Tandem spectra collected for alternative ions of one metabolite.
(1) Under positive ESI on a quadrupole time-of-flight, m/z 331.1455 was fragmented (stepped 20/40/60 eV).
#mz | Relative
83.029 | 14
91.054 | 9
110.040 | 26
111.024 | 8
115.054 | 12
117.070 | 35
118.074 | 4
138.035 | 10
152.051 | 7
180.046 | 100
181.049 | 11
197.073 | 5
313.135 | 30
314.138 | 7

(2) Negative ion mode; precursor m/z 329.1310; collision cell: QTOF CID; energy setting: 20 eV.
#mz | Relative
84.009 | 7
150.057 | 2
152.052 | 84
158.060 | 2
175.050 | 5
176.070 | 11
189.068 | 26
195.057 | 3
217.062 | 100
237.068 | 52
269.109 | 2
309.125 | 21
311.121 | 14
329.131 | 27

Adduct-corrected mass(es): 330.1382 from 331.1455 as [M+H]+, 330.1383 from 329.1310 as [M-H]-.
FORMULA	C18H19FN2O3
FRAGMENTS	from the [M-H]- precursor, 311.121 C18H16FN2O2-, 309.125 C18H17N2O3-, 237.068 C11H10FN2O3-, 217.062 C11H9N2O3-, 152.052 C8H7FNO-
SMILES	Fc1ccc(NC(C)=O)cc1C(=O)NCC(O)Cc1ccccc1
NAME	5-acetamido-2-fluoro-N-(2-hydroxy-3-phenylpropyl)benzamide
